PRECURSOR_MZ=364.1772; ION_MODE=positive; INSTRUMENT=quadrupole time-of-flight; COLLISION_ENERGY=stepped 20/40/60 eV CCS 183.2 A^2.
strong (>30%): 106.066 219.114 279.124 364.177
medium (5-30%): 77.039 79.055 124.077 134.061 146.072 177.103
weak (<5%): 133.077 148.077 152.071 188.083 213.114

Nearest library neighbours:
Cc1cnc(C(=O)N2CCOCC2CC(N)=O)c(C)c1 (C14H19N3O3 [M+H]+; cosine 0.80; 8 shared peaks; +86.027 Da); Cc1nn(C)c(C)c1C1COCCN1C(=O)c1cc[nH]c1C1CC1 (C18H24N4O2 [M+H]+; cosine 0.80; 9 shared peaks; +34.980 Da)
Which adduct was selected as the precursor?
[M+H]+
Possible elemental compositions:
C20H21N5O2 (+1.1 ppm), C19H26ClN3O2 (-3.9 ppm), C16H29NO6S (-4.5 ppm), C12H25F4N5OS (-4.6 ppm), C15H19F2N9 (-8.9 ppm); 57 CHNOPSFCl formulas within 10 ppm
Formula:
C20H21N5O2
Main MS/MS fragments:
219.114 C12H15N2O2+; 177.103 C10H13N2O+; 146.072 C8H8N3+; 134.061 C8H8NO+; 106.066 C7H8N+; 79.055 C6H7+; 77.039 C6H5+
Do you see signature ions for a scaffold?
77.039 = phenyl
Proposed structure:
CCc1cccc(C(=O)N2CCOCC2c2ncnn2-c2ccccc2)n1
